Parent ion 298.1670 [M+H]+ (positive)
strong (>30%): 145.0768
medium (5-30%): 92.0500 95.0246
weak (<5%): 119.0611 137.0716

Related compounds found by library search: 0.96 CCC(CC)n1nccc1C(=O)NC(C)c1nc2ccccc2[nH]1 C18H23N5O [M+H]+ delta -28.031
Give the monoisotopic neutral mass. 297.1590
Elemental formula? C16H19N5O
Structure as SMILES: c12ccccc1nc(C(C)NC(=O)c1ccnn1C(C)C)[nH]2
Which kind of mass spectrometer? Bruker timsTOF Pro 2
Energy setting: 40 eV
Collision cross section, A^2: 176.0
